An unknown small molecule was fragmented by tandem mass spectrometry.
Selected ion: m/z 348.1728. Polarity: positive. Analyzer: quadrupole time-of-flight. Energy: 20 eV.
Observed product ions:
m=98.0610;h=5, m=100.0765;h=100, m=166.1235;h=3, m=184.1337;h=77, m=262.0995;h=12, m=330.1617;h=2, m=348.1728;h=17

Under [M+H]+, neutral M equals 348.1728 - 1.0073 = 347.1655 Da.
Only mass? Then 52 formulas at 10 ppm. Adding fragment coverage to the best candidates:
C15H23F2N3O4 -0.4 ppm, 100%
C20H26ClNO2 +0.9 ppm, 100%
C18H22FN3O3 +2.9 ppm, 100%
C10H21N9O5 -3.0 ppm, 100%
C21H21N3O2 +6.2 ppm, 100%
Fragment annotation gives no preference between C18H22FN3O3 and C10H21N9O5; C18H22FN3O3 is the formula (+2.9 ppm, RDBE 9).
The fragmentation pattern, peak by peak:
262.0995 C13H13FN3O2+, loss of C5H10O
184.1337 C10H18NO2+, loss of C8H5FN2O
100.0765 C5H10NO+, loss of C13H13FN2O2; methylene-morpholinium
98.0610 C5H8NO+, loss of C13H15FN2O2
Candidate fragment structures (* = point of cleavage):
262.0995 *C1COCCN1Cc1nc(-c2ccccc2F)no1
184.1337 *CN1CCOCC1C1CCCC1O
100.0765 *CN1CCOCC1*
98.0610 *CN1CCOCC1*
Our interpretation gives 2-(4-{[3-(2-fluorophenyl)-1,2,4-oxadiazol-5-yl]methyl}morpholin-3-yl)cyclopentan-1-ol (C18H22FN3O3): OC1CCCC1C1COCCN1Cc1nc(-c2ccccc2F)no1
The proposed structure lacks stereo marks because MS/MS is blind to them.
